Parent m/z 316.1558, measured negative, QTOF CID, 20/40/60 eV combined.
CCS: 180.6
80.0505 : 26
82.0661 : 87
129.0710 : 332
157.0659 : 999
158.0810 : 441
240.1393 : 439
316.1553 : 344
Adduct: [M-H]-
Candidate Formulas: C18H23NO4 (+1.2 ppm), C12H24N5O3P (+4.4 ppm), C11H20FN7O3 (+6.0 ppm), C12H25F2NO6 (-6.0 ppm); 26 CHNOPSFCl formulas within 10 ppm
Formula: C18H23NO4
Fragments: 240.1393 C16H18NO-; 158.0810 C7H12NO3-; 157.0659 C11H9O-
Smiles: COCC1(C(=O)O)CCCN1C(=O)CCC=Cc1ccccc1
